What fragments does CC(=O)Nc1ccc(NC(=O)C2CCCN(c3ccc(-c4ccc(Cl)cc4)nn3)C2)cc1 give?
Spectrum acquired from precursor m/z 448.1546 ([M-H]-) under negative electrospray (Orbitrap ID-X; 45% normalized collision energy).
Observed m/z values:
149.0717=100 161.0717=10 230.0491=61
286.0758=7
